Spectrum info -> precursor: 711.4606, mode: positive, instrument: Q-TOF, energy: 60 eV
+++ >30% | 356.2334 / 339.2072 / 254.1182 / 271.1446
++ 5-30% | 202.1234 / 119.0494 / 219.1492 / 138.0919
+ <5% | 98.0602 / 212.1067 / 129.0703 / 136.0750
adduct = [2M+H]+
formula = C21H29N3O2
groups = amide; lactam; secondary amine; benzene ring; piperidine
smiles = O=C1CCC(NCc2cccc(C(=O)N3CCCCC3)c2)C2(CCC2)N1
